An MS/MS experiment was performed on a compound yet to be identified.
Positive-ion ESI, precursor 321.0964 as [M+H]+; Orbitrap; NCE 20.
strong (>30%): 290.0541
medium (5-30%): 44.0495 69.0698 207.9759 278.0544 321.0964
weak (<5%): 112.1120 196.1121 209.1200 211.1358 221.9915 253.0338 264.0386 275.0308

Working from [M+H]+: M = 321.0964 - 1.0073 = 320.0891 Da.
The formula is C16H21BrN2 (+1.0 ppm, RDBE 7).
Observed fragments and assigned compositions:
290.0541 C15H17BrN+, loss of methylamine (CH5N)
278.0544 C14H17BrN+, loss of C2H5N
264.0386 C13H15BrN+, loss of C3H7N
207.9759 C9H7BrN+, loss of C7H15N
69.0698 C5H9+, loss of C11H13BrN2
44.0495 C2H6N+, loss of C14H16BrN
Assign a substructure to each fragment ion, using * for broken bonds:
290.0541 *CCc1c(C(C)(C)C=C)[nH]c2cc(Br)ccc12
278.0544 *Cc1c(C(C)(C)C=C)[nH]c2cc(Br)ccc12
264.0386 *c1c(C(C)(C)C=C)[nH]c2cc(Br)ccc12
207.9759 *Cc1c(*)[nH]c2cc(Br)ccc12
Which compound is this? desformylflustrabromine, C16H21BrN2, SMILES C=CC(C)(C)c1[nH]c2cc(Br)ccc2c1CCNC.
NPClassifier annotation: Alkaloids / Tryptophan alkaloids / Simple indole alkaloids
Which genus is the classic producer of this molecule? Flustra
